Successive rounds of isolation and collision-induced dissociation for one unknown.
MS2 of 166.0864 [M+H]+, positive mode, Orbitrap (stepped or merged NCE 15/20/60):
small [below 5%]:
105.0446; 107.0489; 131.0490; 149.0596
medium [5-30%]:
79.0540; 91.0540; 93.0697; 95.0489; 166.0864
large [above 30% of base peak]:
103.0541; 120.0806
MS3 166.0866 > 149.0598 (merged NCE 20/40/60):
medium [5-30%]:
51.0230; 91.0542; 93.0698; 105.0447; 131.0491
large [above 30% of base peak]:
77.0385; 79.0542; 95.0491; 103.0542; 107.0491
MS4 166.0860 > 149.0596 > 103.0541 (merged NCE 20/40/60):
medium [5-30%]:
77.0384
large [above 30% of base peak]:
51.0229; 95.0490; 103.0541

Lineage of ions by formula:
C9H12NO2+ -(H3N)-> C9H9O2+ -(CH2O2)-> C8H7+
formula	C9H11NO2
class	Carboxylic acids and derivatives / Amino acids, peptides, and analogues
smiles	NC(Cc1ccccc1)C(=O)O
name	phenylalanine
reported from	Caenorhabditis elegans, Escherichia coli, Atractylodes lancea and others
